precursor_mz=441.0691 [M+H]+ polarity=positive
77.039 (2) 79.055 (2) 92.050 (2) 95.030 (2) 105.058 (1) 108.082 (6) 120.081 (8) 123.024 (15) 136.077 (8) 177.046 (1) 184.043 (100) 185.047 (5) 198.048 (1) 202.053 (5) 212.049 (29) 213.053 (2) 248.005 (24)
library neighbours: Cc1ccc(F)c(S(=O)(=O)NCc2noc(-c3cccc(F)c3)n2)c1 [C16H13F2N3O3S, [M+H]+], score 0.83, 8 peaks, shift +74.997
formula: C17H17FN4O5S2
smiles: CN(C)S(=O)(=O)c1ccc(S(=O)(=O)NCc2noc(-c3cccc(F)c3)n2)cc1
instrument: Bruker timsTOF Pro 2
collision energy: 40 eV
ccs: 206.3
